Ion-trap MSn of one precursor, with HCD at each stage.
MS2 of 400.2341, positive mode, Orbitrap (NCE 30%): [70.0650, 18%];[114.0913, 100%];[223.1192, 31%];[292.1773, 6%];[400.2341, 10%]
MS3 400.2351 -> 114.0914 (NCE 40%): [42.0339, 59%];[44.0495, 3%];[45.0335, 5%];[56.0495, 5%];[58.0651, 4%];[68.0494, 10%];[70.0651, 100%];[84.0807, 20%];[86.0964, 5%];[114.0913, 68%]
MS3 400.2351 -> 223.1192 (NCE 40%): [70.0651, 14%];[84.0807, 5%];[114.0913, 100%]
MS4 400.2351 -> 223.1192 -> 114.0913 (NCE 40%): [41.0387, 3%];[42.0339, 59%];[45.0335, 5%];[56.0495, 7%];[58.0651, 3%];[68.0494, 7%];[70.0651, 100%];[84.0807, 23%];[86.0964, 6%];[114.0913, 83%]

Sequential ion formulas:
C21H30N5O3+ -(C15H18N4O2)-> C6H12NO+
C21H30N5O3+ -(C11H15NO)-> C10H15N4O2+ -(C4H3N3O)-> C6H12NO+
{"adduct": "[M+H]+", "formula": "C21H29N5O3", "smiles": "COc1ccc(C2CCCN2C(=O)Nc2cnn(CCN3CCOCC3)c2)cc1"}
